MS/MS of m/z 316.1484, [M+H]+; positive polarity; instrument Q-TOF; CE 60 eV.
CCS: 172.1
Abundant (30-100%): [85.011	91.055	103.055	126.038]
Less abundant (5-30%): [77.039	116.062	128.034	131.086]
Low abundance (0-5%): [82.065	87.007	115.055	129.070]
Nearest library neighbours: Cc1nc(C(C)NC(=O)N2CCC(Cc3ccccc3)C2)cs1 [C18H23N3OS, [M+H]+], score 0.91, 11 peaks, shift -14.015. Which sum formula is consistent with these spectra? C17H21N3OS. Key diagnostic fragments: 77.039 = phenyl. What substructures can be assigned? urea, benzene ring, thiazole. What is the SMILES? Cc1nc(C(C)NC(=O)NC2(c3ccccc3)CCC2)cs1. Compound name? 1-[1-(2-methyl-1,3-thiazol-4-yl)ethyl]-3-(1-phenylcyclobutyl)urea.
